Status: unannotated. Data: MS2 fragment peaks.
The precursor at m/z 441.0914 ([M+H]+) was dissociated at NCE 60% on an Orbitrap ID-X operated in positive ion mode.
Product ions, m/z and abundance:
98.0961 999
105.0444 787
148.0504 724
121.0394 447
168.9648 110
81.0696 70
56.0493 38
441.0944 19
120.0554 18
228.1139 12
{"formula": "C21H21BrN4O2", "smiles": "O=C(Cc1ccccc1Br)NC1(c2nc(-c3ccncc3)no2)CCCCC1"}
